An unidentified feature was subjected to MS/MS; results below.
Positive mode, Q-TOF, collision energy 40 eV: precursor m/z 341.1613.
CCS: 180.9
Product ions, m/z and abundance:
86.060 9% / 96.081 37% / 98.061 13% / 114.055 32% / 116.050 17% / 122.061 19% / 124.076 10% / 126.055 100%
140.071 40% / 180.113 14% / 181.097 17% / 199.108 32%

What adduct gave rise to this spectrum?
[M+H]+
What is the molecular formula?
C18H20N4O3
Write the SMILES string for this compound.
CNC(=O)C1CC(=O)N(C2CN(C(=O)Cc3cccc(C#N)c3)C2)C1
